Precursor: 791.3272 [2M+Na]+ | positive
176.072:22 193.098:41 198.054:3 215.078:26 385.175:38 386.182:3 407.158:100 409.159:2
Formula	C21H24N2O5
Fragments	407.158 C21H24N2NaO5+; 198.054 C10H9NNaO2+; 193.098 C10H13N2O2+; 176.072 C10H10NO2+
Smiles	COc1cccc(C(C)(CC(=O)O)NC(=O)c2cc3c([nH]c2=O)CCCC3)c1
Instrument	Bruker timsTOF Pro 2
Collision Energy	stepped 20/40/60 eV
Ccs	272.3
